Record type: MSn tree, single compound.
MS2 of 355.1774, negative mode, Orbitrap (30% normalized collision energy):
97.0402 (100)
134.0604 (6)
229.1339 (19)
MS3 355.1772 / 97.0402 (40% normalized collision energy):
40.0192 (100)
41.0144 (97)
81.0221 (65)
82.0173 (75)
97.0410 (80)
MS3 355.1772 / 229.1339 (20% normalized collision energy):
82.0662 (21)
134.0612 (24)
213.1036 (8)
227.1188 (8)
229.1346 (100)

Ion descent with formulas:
C19H23N4O3-, minus C15H18N2O2 gives C4H5N2O-
C19H23N4O3-, minus C5H6N2O2 gives C14H17N2O-
1. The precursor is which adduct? [M-H]-
2. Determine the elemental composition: C19H24N4O3
3. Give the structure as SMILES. Cc1cc(NC(=O)CN2CCC(NC(=O)c3ccccc3C)CC2)no1
4. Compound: 2-methyl-N-(1-{[(5-methyl-1,2-oxazol-3-yl)carbamoyl]methyl}piperidin-4-yl)benzamide
